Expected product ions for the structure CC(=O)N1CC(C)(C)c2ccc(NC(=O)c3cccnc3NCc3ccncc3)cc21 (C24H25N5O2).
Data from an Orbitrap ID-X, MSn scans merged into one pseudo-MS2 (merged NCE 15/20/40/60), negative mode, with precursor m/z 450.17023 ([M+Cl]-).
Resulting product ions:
m/z 103.02938 10; 161.10725 17; 203.11800 21; 210.06689 100; 414.19372 70.
